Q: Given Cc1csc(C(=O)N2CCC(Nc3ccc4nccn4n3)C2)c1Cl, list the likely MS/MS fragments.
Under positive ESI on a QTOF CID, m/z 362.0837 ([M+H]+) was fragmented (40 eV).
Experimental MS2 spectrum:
BIG PEAKS (> 30 %) | 135.067 [C6H7N4+], 158.967 [C6H4ClOS+]
MID-SIZE PEAKS (5–30 %) | 228.025 [C10H11ClNOS+], 362.084 [C16H17ClN5OS+]
SMALL PEAKS (≤ 5 %) | 96.045 [C5H6NO+], 108.056, 120.056 [C6H6N3+], 187.098 [C10H11N4+]
Ion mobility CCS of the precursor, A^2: 186.1
